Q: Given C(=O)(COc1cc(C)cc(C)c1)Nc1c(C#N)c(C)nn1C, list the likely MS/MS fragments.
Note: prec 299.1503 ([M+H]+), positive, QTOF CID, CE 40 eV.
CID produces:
strong (>30%): 105.0707 [C8H9+] 149.0829 [C7H9N4+]
medium (5-30%): 79.0553 [C6H7+] 103.0551 [C8H7+] 121.0642 [C8H9O+] 122.0695 137.0833 [C6H9N4+]
CCS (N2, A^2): 178.3
